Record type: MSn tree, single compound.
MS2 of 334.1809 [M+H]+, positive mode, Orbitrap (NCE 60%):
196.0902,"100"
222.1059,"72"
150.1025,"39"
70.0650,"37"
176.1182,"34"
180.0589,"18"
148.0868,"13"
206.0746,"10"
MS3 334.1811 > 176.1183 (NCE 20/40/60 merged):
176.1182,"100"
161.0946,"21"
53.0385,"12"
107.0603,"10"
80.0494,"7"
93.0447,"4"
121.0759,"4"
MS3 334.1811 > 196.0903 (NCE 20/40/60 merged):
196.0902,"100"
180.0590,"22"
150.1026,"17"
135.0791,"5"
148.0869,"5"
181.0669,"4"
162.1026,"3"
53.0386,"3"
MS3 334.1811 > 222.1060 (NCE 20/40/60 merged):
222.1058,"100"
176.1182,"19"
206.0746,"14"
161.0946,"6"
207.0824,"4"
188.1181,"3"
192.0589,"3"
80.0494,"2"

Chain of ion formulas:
C15H24N7S+ -(C5H10N4S)-> C10H14N3+
C15H24N7S+ -(C6H10N4)-> C9H14N3S+
C15H24N7S+ -(C4H8N4)-> C11H16N3S+
1. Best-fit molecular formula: C15H23N7S
2. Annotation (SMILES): c1cnn(CCN2CCN(c3cc(CC)nc(SC)n3)CC2)n1
3. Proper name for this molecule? 4-ethyl-2-(methylsulfanyl)-6-{4-[2-(2H-1,2,3-triazol-2-yl)ethyl]piperazin-1-yl}pyrimidine
